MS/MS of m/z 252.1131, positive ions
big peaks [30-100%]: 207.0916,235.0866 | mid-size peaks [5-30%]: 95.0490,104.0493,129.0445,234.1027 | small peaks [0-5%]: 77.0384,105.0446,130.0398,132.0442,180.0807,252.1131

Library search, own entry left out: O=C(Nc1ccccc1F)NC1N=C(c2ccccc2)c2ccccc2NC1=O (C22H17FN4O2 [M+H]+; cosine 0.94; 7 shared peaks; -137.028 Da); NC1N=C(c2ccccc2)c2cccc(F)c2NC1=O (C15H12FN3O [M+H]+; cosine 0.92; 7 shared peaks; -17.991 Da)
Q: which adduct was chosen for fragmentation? [M+H]+
Formulas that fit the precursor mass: C15H13N3O (-0.2 ppm), C7H14F5N3O (+0.5 ppm), C7H15ClFN7 (-1.3 ppm), C12H14FN3O2 (-4.7 ppm); 5 CHNOPSFCl formulas within 5 ppm
Neutral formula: C15H13N3O
Annotate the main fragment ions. 235.0866 C15H11N2O+; 234.1027 C15H12N3+; 207.0916 C14H11N2+; 129.0445 C8H5N2+; 104.0493 C7H6N+
Q: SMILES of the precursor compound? NC1N=C(c2ccccc2)c2ccccc2NC1=O
MS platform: Orbitrap ID-X, MSn scans merged into one pseudo-MS2
CE: NCE 15/20/40/60 merged
